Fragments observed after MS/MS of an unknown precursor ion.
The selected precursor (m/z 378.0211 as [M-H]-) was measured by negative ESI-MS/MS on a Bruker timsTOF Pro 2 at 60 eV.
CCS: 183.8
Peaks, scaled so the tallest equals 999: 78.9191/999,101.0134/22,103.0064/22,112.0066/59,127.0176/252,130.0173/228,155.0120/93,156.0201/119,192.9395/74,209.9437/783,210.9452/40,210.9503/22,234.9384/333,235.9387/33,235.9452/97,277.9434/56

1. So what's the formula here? C14H14BrN5O3
2. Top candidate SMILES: CC(=O)NC(C)(C)c1noc(-c2cc(Br)cc3[nH]c(=O)[nH]c23)n1
